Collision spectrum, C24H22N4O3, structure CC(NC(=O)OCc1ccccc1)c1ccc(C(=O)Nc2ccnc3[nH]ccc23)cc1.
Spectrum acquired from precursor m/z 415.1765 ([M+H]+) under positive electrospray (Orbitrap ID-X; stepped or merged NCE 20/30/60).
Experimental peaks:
mz,intensity,formula
91.0540,100,C7H7+
415.1764,34,C24H23N4O3+
163.0628,21,C9H9NO2+
135.0552,16,
354.1598,13,
225.1023,11,
192.0654,9,C10H10NO3+
119.0728,9,C8H9N+
371.1864,8,C23H23N4O+
264.1129,5,C16H14N3O+
131.0491,4,C9H7O+
65.0383,3,
195.0527,3,
136.0757,3,C8H10NO+
148.0755,2,C9H10NO+
